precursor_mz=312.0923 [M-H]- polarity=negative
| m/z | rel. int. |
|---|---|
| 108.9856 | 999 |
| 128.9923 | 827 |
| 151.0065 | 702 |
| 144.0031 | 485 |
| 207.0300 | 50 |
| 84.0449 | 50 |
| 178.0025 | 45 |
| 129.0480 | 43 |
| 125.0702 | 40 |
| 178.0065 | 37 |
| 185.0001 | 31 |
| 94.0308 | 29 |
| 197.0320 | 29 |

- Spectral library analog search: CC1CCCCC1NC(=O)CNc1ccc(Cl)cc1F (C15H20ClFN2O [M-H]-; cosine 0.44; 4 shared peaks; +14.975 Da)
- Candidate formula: C14H17ClFN3O2
- Exercise: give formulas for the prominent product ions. 178.0065 C9H5ClNO-; 144.0031 C6H4ClFN-; 128.9923 C6H3ClF-; 125.0702 C6H9N2O-; 84.0449 C4H6NO-
- Molecular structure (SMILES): CN(CC(=O)NC1CC1)C(=O)CNc1ccc(Cl)cc1F
- MS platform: Bruker timsTOF Pro 2
- CE: 60 eV
- CCS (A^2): 170.7
